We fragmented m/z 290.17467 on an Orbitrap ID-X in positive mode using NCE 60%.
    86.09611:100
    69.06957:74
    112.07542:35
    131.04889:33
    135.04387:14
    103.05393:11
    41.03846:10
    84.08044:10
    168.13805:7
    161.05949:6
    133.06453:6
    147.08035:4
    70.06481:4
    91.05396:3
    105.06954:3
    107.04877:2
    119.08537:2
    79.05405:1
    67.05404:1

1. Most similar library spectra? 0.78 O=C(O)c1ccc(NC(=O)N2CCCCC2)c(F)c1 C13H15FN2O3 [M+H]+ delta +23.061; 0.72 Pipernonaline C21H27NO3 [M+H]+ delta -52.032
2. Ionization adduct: [M+H]+
3. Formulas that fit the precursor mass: C7H21F2N7O3 (0.0 ppm), C15H25F2NS (-0.6 ppm), C17H23NO3 (-1.4 ppm), C11H24N5O2P (+2.2 ppm), C10H23N7OS (-3.8 ppm); 8 CHNOPSFCl formulas within 5 ppm
4. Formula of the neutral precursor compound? C17H23NO3
5. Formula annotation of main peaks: 135.04387 C8H7O2+; 131.04889 C9H7O+; 112.07542 C6H10NO+; 86.09611 C5H12N+; 69.06957 C5H9+
6. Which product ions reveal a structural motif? 135.04387 = methylenedioxybenzyl or methoxybenzoyl; 84.08044 = tetrahydropyridinium (piperidine type)
7. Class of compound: Organoheterocyclic compounds > Benzodioxoles
8. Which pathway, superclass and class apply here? Alkaloids > Lysine alkaloids > Piperidine alkaloids
9. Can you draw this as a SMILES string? C1CCCN(C(=O)CCCCc2ccc3c(c2)OCO3)C1
10. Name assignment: Tetrahydropiperine
11. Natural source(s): Piper tuberculatum, Piper swartzianum, Piper longum
